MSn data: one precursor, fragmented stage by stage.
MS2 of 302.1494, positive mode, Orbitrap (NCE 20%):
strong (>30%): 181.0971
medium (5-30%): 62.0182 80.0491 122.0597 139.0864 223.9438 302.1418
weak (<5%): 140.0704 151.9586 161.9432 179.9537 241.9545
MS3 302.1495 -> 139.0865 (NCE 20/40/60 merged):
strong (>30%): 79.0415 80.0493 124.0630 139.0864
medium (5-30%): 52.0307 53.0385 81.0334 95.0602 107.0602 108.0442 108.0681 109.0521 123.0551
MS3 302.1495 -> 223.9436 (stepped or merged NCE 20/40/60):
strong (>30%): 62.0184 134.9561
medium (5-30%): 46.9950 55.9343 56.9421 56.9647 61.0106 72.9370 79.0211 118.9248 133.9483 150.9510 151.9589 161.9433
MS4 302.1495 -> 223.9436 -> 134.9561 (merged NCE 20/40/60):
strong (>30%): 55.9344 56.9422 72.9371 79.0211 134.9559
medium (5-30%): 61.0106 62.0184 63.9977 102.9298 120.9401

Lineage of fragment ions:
C16H20N3O3+ -(C9H9NO2)-> C7H11N2O+
Question: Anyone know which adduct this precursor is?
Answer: [M+H]+
Question: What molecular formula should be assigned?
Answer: C16H19N3O3
Question: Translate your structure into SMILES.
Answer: c1c(NC(C)=O)ccc(OC)c1NC(=O)CCn1cccc1
Question: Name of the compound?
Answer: N-[5-(acetylamino)-2-methoxyphenyl]-3-(1H-pyrrol-1-yl)propanamide
